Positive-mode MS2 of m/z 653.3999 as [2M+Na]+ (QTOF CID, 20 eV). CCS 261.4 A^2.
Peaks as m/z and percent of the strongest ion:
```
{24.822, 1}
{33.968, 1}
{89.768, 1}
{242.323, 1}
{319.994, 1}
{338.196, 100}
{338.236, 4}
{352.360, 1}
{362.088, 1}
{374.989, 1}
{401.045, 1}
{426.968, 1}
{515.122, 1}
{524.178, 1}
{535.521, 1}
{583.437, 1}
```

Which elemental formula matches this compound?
C17H25N5O
Annotated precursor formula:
C34H50N10NaO2+
Main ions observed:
338.196 C17H25N5NaO+
